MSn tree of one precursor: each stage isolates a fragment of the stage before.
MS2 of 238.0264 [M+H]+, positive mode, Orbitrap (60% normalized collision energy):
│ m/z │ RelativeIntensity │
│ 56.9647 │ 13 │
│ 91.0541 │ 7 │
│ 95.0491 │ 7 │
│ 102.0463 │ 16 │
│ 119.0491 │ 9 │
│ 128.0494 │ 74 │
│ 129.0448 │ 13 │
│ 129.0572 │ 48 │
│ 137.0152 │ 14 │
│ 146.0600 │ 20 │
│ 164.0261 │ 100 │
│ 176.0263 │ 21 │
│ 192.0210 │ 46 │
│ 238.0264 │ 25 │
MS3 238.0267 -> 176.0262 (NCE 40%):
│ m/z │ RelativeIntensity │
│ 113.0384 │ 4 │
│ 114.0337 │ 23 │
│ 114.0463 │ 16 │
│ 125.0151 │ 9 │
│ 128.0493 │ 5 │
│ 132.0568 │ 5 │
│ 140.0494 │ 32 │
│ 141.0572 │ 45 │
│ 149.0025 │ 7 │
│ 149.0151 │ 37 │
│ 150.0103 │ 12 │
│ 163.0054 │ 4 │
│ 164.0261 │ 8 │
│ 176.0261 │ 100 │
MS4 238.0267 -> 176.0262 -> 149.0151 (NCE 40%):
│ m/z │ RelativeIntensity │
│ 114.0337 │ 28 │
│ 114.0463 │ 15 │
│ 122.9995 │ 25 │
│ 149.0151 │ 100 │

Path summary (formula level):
C11H9ClNO3+ -(CH2O3)-> C10H7ClN+ -(CHN)-> C9H6Cl+
Molecular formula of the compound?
C11H8ClNO3
What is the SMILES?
c1cc(Cl)cc2c(=O)c(C(=O)O)cn(C)c12
